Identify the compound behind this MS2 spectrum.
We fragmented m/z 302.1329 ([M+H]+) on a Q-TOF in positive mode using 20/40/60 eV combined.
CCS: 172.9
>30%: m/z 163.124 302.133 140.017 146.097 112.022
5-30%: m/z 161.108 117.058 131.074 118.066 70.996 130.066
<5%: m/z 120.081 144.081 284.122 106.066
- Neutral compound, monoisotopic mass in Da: 301.1249
- Which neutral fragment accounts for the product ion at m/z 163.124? C6H5NOS
- What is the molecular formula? C16H19N3OS
- Total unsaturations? 9
- Predicted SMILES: Cc1nc(CC(=O)N2CCC(c3ccccn3)CC2)cs1
